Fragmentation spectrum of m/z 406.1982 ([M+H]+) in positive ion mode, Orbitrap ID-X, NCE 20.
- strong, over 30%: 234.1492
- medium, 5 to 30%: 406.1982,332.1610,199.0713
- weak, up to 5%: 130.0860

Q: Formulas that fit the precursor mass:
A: C20H27N3O6 (+2.3 ppm), C12H32ClN7O4S (-3.9 ppm), C20H36ClNOS2 (-4.3 ppm); 53 CHNOPSFCl formulas within 5 ppm
Q: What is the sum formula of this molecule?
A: C20H27N3O6
Q: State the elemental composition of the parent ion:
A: C20H28N3O6+
Q: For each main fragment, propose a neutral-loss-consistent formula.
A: 332.1610 C17H22N3O4+; 234.1492 C14H20NO2+; 199.0713 C8H11N2O4+
Q: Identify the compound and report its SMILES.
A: CCOC(=O)C(CCc1ccccc1)NC(C)C(=O)N1C(=O)N(C)CC1C(=O)O
Q: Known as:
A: imidapril
